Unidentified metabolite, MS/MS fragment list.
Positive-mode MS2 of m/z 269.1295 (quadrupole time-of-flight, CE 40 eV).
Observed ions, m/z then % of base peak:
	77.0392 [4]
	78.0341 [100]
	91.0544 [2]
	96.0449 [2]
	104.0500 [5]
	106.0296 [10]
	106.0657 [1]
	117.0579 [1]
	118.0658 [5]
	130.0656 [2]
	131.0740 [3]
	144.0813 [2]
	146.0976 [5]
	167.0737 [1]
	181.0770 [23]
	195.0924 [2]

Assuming [M+H]+, subtracting the adduct gives 269.1295 - 1.0073 = 268.1222 Da for the neutral.
20 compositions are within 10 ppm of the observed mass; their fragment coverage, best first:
C16H16N2O2 +3.9 ppm, 100%
C9H13FN8O +9.7 ppm, 100%
C11H14F2N6 -9.6 ppm, 93%
Parsimony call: C16H16N2O2 (+3.9 ppm, RDBE 10) beats C9H13FN8O, which covers the fragments equally but needs more heteroatom kinds.
Consistent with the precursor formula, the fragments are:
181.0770 C12H9N2+, loss of C4H8O2
146.0976 C10H12N+, loss of C6H5NO2
118.0658 C8H8N+, loss of C8H9NO2
106.0296 C6H4NO+, loss of C10H13NO
104.0500 C7H6N+, loss of C9H11NO2
78.0341 C5H4N+, loss of C11H13NO2
77.0392 C6H5+, loss of C10H12N2O2; phenyl
Everything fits C1COCC1N(C(=O)c1ccccn1)c1ccccc1, a C16H16N2O2 molecule.
